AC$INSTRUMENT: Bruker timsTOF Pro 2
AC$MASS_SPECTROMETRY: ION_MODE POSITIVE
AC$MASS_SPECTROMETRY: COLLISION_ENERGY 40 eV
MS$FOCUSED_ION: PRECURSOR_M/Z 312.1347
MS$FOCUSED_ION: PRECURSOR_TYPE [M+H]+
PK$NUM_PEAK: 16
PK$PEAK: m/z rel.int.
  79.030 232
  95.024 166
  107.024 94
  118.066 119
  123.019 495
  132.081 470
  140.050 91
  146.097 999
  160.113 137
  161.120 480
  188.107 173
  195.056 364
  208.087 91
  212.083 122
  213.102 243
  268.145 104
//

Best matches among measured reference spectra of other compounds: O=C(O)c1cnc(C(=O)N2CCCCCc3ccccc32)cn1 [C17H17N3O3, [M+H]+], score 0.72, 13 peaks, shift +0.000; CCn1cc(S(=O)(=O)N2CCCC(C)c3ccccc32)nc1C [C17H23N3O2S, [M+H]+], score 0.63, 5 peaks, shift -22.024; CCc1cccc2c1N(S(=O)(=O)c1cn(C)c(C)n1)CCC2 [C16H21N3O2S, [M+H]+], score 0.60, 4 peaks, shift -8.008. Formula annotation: C17H17N3O3. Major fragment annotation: 195.056 C12H7N2O+; 161.120 C11H15N+; 146.097 C10H12N+; 132.081 C9H10N+; 123.019 C5H3N2O2+. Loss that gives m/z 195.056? C5H11NO2. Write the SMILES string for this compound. CC1CCCN(C(=O)c2cnc(C(=O)O)cn2)c2ccccc21. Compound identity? 5-(5-methyl-2,3,4,5-tetrahydro-1H-1-benzazepine-1-carbonyl)pyrazine-2-carboxylic acid.
